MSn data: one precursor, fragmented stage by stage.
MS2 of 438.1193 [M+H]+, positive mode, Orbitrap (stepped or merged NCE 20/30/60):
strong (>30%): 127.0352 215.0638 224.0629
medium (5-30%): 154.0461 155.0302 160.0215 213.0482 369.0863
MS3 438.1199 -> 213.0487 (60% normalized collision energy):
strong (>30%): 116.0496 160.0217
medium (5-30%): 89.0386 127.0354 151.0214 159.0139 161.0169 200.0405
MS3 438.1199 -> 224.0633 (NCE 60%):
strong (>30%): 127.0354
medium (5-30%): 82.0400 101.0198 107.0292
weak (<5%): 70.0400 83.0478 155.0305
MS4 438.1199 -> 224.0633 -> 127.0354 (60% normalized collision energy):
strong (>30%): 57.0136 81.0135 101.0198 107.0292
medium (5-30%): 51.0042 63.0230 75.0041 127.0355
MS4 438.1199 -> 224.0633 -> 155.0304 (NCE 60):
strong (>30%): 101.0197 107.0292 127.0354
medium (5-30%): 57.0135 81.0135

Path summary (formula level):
C22H18F2N5OS+ -(C12H10N2S)-> C10H8F2N3O+ -(C3H3N3O)-> C7H5F2+
C22H18F2N5OS+ -(C12H10N2S)-> C10H8F2N3O+ -(C2H3N3)-> C8H5F2O+
Elemental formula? C22H17F2N5OS. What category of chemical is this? Phenylpropanes. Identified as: Isavuconazole. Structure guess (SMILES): C(O)(Cn1cncn1)(c1cc(F)ccc1F)C(C)c1nc(-c2ccc(C#N)cc2)cs1.
